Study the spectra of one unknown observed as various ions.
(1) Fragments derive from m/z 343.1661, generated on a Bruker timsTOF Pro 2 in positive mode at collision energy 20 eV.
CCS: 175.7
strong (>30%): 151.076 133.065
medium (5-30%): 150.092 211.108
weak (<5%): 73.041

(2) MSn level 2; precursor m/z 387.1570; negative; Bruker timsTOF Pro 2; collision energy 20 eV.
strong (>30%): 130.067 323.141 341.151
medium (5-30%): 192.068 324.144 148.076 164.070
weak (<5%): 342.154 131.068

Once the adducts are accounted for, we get 342.1588 from 343.1661 as [M+H]+; 342.1588 from 387.1570 as [M+HCOO]-.
{"formula": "C19H22N2O4", "fragments": "from the [M+H]+ precursor, 211.108 C10H15N2O3+, 151.076 C9H11O2+, 150.092 C9H12NO+, 133.065 C9H9O+", "smiles": "COc1ccc(CNC(=O)NC2c3ccccc3CC2O)cc1OC"}
